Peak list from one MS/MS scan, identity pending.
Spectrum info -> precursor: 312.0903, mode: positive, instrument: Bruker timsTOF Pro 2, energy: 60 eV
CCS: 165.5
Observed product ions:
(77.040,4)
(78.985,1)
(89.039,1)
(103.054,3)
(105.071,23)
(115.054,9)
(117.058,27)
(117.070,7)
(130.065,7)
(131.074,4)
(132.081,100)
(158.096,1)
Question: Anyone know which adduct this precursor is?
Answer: [M+H]+
Question: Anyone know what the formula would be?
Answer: C14H17NO5S
Question: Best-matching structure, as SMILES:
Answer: CC(C(=O)N1CCc2ccccc2C1C(=O)O)S(C)(=O)=O
Question: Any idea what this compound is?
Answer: 2-(2-methanesulfonylpropanoyl)-1,2,3,4-tetrahydroisoquinoline-1-carboxylic acid
